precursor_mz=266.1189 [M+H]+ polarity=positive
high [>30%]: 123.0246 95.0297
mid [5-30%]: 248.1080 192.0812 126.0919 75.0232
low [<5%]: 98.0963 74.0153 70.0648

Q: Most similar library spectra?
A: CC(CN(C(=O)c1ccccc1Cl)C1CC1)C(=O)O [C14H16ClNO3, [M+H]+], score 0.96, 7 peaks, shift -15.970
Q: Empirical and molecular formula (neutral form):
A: C14H16FNO3
Q: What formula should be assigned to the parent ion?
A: C14H17FNO3+
Q: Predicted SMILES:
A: CC(CN(C(=O)c1ccccc1F)C1CC1)C(=O)O
Q: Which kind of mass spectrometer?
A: Bruker timsTOF Pro 2
Q: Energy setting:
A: 20/40/60 eV combined
Q: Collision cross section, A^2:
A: 153.0
